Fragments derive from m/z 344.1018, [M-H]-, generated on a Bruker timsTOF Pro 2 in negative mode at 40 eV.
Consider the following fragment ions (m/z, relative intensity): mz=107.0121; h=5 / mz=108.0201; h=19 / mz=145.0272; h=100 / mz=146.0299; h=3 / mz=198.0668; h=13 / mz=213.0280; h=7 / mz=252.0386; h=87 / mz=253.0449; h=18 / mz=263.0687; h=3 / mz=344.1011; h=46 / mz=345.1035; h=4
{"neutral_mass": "345.1089", "precursor_ion": "C18H13F3N3O-", "fragments": "252.0386 C11H5F3N3O-; 145.0272 C7H4F3-; 108.0201 C4H2N3O-", "neutral_losses": "C7H8 (toluene) to 252.0386", "formula": "C18H14F3N3O", "groups": "amide; benzene ring; pyrazole; trifluoromethyl", "smiles": "c1cccc(Cn2nccc2NC(=O)c2cccc(C(F)(F)F)c2)c1"}
